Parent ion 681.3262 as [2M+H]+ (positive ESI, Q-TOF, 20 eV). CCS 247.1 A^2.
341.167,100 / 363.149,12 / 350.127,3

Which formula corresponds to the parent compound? C20H21FN2O2. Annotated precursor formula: C40H43F2N4O4+.
